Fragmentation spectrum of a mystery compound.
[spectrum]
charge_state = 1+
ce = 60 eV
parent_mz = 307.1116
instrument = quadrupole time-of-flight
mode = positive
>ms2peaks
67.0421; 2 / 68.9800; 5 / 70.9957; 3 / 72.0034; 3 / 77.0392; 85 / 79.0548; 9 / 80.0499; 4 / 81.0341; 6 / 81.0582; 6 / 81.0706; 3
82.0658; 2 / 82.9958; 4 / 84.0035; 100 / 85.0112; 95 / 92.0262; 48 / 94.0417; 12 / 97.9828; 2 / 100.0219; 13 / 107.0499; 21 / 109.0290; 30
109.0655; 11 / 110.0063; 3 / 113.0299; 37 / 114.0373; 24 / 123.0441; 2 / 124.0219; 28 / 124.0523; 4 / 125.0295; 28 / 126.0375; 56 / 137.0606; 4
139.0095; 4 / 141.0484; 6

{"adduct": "[M+H]+", "neutral_mass": "306.1038", "formula": "C15H18N2O3S", "groups": "amide, methoxy, benzene ring, thiazole", "smiles": "COc1ccc(OCC(=O)NCCc2csc(C)n2)cc1", "name": "2-(4-methoxyphenoxy)-N-[2-(2-methyl-1,3-thiazol-4-yl)ethyl]acetamide"}
